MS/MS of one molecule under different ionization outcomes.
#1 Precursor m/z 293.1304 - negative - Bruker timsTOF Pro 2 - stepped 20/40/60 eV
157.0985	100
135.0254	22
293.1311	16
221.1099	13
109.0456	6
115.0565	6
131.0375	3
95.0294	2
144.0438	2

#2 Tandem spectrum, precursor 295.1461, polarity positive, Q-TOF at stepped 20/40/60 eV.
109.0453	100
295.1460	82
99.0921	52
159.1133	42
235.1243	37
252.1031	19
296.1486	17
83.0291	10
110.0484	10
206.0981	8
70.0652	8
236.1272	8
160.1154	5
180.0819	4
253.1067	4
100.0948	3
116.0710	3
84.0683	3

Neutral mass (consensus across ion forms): 294.1377 from 293.1304 as [M-H]-; 294.1388 from 295.1461 as [M+H]+
1. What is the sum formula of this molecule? C15H19FN2O3
2. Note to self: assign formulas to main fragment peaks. from the [M+H]+ precursor, 252.1031 C13H15FNO3+; 235.1243 C13H16FN2O+; 159.1133 C7H15N2O2+; 109.0453 C7H6F+; 99.0921 C5H11N2+
3. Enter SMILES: O=C(O)CCN1CCN(C(=O)Cc2ccccc2F)CC1
